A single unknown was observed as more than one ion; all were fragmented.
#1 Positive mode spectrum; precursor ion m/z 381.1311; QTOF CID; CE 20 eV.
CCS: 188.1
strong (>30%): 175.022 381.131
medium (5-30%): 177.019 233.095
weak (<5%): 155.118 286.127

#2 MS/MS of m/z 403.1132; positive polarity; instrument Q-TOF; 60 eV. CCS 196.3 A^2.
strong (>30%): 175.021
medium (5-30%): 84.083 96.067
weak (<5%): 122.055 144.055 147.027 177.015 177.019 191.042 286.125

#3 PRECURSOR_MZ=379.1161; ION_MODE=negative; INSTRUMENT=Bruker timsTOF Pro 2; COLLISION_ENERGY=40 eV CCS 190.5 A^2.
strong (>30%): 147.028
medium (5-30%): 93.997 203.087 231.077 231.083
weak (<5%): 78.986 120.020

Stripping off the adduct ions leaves 380.1238 from 381.1311 as [M+H]+; 380.1240 from 403.1132 as [M+Na]+; 380.1234 from 379.1161 as [M-H]-.
- Which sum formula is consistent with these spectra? C18H24N2O3S2
- For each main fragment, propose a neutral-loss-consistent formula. from the [M+H]+ precursor, 286.127 C17H20NOS+, 233.095 C9H17N2O3S+, 175.022 C10H7OS+
- Which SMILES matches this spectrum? Cc1ccc2sc(C(=O)N3CCCCC3CCNS(C)(=O)=O)cc2c1
